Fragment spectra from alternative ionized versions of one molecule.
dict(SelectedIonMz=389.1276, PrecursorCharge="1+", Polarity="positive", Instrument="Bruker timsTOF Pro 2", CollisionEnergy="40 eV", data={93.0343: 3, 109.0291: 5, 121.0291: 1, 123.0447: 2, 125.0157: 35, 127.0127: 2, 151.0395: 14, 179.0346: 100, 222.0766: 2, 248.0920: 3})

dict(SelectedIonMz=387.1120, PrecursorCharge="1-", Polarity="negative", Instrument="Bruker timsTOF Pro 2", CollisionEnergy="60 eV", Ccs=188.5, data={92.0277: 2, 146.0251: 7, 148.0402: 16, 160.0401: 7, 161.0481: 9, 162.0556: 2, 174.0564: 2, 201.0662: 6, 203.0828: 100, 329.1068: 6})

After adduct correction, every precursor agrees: 388.1203 from 389.1276 as [M+H]+; 388.1193 from 387.1120 as [M-H]-.
Formula: C20H21ClN2O4
Product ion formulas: from the [M-H]- precursor, 329.1068 C18H18ClN2O2-; 203.0828 C11H11N2O2-; 160.0401 C9H6NO2-; 148.0402 C8H6NO2-; 146.0251 C8H4NO2-
Tentative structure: O=C(O)COc1cccc(C(=O)N2CCN(Cc3ccccc3Cl)CC2)c1
Identify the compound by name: 2-(3-{4-[(2-chlorophenyl)methyl]piperazine-1-carbonyl}phenoxy)acetic acid
